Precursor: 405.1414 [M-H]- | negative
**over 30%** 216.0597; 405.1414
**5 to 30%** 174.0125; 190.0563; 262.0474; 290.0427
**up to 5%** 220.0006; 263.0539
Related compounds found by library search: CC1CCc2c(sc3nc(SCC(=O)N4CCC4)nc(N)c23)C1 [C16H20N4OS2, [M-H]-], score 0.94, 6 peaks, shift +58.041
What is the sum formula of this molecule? C19H26N4O2S2
Major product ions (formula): 290.0427 C13H12N3OS2-, 216.0597 C11H10N3S-, 174.0125 C8H4N3S-
Functional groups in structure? amide, thioether, morpholine, thiophene, pyrimidine
Which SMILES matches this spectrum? CC1CCc2c(sc3nc(SCC(=O)N4CC(C)OC(C)C4)nc(N)c23)C1
Instrument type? Bruker timsTOF Pro 2
Which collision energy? 20/40/60 eV combined
Collision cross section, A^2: 212.6
